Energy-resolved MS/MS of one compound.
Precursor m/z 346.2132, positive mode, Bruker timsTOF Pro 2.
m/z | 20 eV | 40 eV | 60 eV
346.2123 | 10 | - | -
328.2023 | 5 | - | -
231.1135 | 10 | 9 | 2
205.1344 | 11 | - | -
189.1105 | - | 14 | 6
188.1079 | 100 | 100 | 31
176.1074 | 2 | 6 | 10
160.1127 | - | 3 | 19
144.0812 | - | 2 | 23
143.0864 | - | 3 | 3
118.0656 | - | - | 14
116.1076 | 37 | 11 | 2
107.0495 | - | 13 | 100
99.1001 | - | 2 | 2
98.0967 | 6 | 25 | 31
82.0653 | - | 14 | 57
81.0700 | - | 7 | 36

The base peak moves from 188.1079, C12H14NO+, at the lowest energy to 107.0495, C7H7O+, at the highest.
Q: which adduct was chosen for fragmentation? [M+H]+. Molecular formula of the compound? C19H27N3O3. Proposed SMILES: O=C(NCc1ccc(N2CCCCC2=O)cc1)NC1CCCCC1O.
